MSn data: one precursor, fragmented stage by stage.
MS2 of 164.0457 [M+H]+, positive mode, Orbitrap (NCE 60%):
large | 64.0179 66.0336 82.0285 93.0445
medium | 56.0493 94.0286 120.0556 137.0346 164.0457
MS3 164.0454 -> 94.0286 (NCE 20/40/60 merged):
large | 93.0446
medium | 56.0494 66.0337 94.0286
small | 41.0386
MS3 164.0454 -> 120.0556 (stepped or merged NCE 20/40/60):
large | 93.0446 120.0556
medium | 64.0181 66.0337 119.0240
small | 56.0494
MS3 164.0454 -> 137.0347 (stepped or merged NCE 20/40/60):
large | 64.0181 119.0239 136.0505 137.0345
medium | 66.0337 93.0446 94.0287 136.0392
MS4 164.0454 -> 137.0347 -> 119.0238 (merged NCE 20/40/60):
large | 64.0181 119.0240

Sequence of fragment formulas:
C7H6N3O2+ -(CO2)-> C6H6N3+
C7H6N3O2+ -(CHN)-> C6H5N2O2+ -(H2O)-> C6H3N2O+
Formula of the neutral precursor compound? C7H5N3O2
Annotation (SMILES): O=C(O)c1cccc2nncn12
Structure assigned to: [1,2,4]TRIAZOLO[4,3-A]PYRIDINE-5-CARBOXYLIC ACID
